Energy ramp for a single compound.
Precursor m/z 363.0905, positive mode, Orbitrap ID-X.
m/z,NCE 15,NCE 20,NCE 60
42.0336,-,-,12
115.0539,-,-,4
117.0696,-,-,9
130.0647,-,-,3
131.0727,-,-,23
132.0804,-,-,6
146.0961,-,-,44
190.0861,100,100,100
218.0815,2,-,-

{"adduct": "[M+H]+", "fragments": "190.0861 C11H12NO2+, 146.0961 C10H12N+, 131.0727 C9H9N+, 42.0336 C2H4N+", "formula": "C18H16ClFN2O3", "smiles": "COC(=O)N1CCc2ccccc2C1C(=O)Nc1ccc(F)c(Cl)c1"}
